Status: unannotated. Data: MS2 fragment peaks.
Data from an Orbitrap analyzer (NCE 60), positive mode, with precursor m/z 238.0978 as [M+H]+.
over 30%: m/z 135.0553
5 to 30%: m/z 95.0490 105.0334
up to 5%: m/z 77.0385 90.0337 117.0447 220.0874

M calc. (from [M+H]+): 238.0978 - 1.0073 = 237.0905 Da
For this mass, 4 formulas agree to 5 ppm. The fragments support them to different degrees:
C6H13ClFN7 +0.1 ppm, 87%
C14H11N3O +1.3 ppm, 100%
C11H12FN3O2 -3.5 ppm, 100%
C6H15N5O3S +4.1 ppm, 10%
Tie-break: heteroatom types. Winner C14H11N3O (+1.3 ppm, RDBE 11); runner-up C11H12FN3O2 needs more element kinds.
MS2 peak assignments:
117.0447 C7H5N2+, loss of C7H7NO
105.0334 C7H5O+, loss of C7H7N3; benzoyl
90.0337 C6H4N+, loss of C8H8N2O
Portions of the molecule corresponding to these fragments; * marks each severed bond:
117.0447 *c1cc2cc[nH]c2cn1
105.0334 *C(=O)c1ccccc1
Hit: OAC1, C14H11N3O, c1ccc(C(=O)Nc2cc3cc[nH]c3cn2)cc1
What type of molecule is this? Organoheterocyclic compounds > Pyrrolopyridines
